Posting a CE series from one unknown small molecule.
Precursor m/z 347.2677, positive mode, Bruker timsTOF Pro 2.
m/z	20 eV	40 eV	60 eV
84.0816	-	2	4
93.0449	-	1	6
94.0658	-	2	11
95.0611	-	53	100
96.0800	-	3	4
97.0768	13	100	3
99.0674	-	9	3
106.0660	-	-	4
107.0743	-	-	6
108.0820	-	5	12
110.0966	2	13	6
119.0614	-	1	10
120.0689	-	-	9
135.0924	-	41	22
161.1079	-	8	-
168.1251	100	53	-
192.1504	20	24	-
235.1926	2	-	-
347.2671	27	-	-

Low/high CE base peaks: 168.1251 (C7H14N5+) / 95.0611 (C5H7N2+).
Note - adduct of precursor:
[M+H]+
Identify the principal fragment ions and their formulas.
192.1504 C11H18N3+; 168.1251 C7H14N5+; 135.0924 C8H11N2+; 119.0614 C7H7N2+; 110.0966 C7H12N+; 108.0820 C7H10N+; 97.0768 C5H9N2+; 95.0611 C5H7N2+
Suggest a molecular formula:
C17H30N8
Deduced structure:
CC(C)n1nnnc1CN(C)CC1CCCN(C)C1c1cnn(C)c1
